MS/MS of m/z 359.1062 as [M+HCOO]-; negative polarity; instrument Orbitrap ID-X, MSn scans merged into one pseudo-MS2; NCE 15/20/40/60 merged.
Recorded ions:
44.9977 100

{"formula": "C17H18N2O2S", "groups": "urea; benzene ring; furan; thiophene", "smiles": "CC(Cc1cc2ccccc2o1)NC(=O)NCc1cccs1"}
